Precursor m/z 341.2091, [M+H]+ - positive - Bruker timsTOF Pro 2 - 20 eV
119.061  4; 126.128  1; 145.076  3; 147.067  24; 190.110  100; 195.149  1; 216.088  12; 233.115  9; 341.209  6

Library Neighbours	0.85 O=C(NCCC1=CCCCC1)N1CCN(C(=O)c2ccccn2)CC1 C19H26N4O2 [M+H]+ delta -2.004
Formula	C18H24N6O
Fragments	233.115 C10H13N6O+; 216.088 C10H10N5O+; 190.110 C9H12N5+; 147.067 C7H7N4+; 119.061 C7H7N2+
Rdbe	10
Smiles	CC(NC(=O)NCCC1=CCCCC1)c1nnnn1-c1ccccc1
